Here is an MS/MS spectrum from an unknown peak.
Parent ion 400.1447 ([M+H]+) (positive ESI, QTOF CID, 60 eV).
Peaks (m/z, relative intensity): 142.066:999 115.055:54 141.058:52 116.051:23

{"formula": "C19H21N5O3S", "smiles": "Cn1nccc1N1CCCC(NS(=O)(=O)Cc2cccc3cccnc23)C1=O"}
